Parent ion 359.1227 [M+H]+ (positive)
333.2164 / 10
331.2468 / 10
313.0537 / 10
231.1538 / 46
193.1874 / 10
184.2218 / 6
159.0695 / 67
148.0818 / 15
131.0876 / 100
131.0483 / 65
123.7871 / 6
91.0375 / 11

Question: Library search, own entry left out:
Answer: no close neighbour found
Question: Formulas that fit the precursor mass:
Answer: C11H21ClF2N6OS (0.0 ppm), C13H18F4N2O5 (+0.7 ppm), C16H17F3N2O4 (+3.9 ppm); 100 CHNOPSFCl formulas within 10 ppm
Question: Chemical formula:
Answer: C16H17F3N2O4
Question: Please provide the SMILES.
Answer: O=C(O)c1cccc(CCNC(=O)C2CC(=O)N(CC(F)(F)F)C2)c1
Question: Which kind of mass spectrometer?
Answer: Bruker timsTOF Pro 2
Question: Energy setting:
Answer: 20/40/60 eV combined
Question: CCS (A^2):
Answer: 175.9
